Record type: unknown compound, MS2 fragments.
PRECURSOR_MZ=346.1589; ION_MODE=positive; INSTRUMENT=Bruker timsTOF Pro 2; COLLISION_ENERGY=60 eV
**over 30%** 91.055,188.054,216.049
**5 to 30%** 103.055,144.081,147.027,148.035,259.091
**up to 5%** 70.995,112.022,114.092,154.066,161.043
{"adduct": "[M+H]+", "formula": "C18H23N3O2S", "smiles": "C(c1ccccc1)c1nc(C)c(C(=O)NCCN2CCOCC2)s1", "name": "2-benzyl-4-methyl-N-[2-(morpholin-4-yl)ethyl]-1,3-thiazole-5-carboxamide"}
